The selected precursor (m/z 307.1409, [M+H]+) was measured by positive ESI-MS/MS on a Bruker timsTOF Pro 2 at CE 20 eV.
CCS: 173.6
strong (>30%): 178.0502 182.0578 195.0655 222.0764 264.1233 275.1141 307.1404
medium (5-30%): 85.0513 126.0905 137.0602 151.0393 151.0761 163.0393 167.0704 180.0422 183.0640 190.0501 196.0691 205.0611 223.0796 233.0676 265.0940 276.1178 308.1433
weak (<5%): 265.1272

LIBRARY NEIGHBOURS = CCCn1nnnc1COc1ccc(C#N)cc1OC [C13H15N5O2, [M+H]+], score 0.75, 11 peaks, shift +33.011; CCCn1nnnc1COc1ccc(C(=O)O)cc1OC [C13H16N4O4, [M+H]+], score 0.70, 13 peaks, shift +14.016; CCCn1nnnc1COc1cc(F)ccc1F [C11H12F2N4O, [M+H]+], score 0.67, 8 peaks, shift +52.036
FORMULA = C14H18N4O4
FRAGMENTS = 275.1141 C13H15N4O3+, 195.0655 C10H11O4+, 85.0513 C2H5N4+
NEUTRAL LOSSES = CH4O (methanol) to 275.1141
RDBE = 8
GROUPS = ester; methoxy; benzene ring
SMILES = CCCn1nnnc1COc1ccc(C(=O)OC)cc1OC
NAME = methyl 3-methoxy-4-[(1-propyl-1H-1,2,3,4-tetrazol-5-yl)methoxy]benzoate
